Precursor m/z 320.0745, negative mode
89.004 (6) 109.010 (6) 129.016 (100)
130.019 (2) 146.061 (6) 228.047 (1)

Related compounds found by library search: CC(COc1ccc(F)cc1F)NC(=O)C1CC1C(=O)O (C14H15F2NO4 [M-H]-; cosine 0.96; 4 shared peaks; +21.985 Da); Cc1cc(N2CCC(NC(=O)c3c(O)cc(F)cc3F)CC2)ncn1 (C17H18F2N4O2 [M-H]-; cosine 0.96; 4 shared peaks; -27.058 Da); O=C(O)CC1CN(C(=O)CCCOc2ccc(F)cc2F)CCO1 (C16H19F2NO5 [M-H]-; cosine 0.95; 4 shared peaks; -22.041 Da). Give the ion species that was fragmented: [M-H]-. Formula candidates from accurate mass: C11H19N3O4S2 (+0.2 ppm), C16H13F2NO4 (+1.6 ppm), C11H16FN3O5S (+7.2 ppm), C9H18F3N3O2S2 (+7.9 ppm); 71 CHNOPSFCl formulas within 10 ppm. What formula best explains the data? C16H13F2NO4. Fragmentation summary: 146.061 C9H8NO-, 129.016 C6H3F2O-, 109.010 C6H2FO-. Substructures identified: carboxylic acid; amide; benzene ring; aryl fluoride. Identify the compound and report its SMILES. c1cc(C(=O)O)cc(C(=O)NCCOc2ccc(F)cc2F)c1. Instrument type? Bruker timsTOF Pro 2. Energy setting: 40 eV. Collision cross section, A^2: 172.0.
